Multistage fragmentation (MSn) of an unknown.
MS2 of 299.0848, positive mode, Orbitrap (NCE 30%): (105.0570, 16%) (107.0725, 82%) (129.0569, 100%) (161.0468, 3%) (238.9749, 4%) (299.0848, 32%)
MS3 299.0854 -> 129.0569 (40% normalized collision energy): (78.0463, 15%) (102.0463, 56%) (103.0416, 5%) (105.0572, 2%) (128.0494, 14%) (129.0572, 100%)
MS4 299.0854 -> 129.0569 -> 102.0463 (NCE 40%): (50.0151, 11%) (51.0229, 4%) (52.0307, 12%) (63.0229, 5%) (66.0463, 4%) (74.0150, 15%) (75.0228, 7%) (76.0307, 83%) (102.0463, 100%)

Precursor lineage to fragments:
C16H15N2O2S+ -(C7H8NO2S)-> C9H7N+ -(CHN)-> C8H6+
What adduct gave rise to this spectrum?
[M+H]+
Which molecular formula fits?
C16H14N2O2S
Structural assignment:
Cc1ccccc1NS(=O)(=O)c1cccc2ncccc12
